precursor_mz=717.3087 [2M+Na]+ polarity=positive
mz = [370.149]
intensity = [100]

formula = C16H21N5O4
instrument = Bruker timsTOF Pro 2
collision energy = 20 eV
ccs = 275.2
